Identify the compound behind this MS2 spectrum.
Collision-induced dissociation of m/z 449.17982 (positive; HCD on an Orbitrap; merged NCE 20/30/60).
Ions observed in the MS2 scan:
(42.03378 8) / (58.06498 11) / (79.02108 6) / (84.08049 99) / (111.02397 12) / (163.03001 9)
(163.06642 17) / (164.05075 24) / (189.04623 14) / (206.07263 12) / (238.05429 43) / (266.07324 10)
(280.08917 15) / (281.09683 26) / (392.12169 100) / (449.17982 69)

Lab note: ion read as [M+H]+, so M = 449.17982 - 1.0073 = 448.1725 Da.
Of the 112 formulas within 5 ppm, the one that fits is C25H22F2N4O2 (+3.3 ppm, RDBE 16).
Annotated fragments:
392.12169 C22H16F2N3O2+, loss of C3H7N
206.07263 C10H9FN3O+, loss of C15H14FNO
189.04623 C10H6FN2O+, loss of C15H17FN2O
111.02397 C6H4FO+, loss of C19H19FN4O
84.08049 C5H10N+, loss of C20H13F2N3O2
Give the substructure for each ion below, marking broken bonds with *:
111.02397 *Oc1ccc(F)cc1
84.08049 *CCN(C)CC*
Pretty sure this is CN1CCN(c2nc3c(F)cccc3c(=O)n2-c2ccc(Oc3ccc(F)cc3)cc2)CC1 - formula checks out as C25H22F2N4O2.
